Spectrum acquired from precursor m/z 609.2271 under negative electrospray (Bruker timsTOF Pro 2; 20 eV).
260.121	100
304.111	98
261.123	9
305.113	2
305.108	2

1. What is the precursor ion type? [2M-H]-
2. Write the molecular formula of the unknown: C15H16FN3O3
